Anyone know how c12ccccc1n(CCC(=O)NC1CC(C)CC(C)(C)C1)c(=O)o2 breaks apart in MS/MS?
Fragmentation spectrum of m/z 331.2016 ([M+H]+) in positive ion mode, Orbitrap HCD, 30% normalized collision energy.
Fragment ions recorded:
1) 55.0179;2 <C3H3O+>
2) 57.0698;4 <C4H9+>
3) 69.0697;16 <C5H9+>
4) 83.0854;5 <C6H11+>
5) 125.1324;3 <C9H17+>
6) 148.0393;25 <C8H6NO2+>
7) 190.0500;100 <C10H8NO3+>
8) 196.1697;2 <C12H22NO+>
9) 207.0767;9 <C10H11N2O3+>
10) 331.2021;4 <C19H27N2O3+>
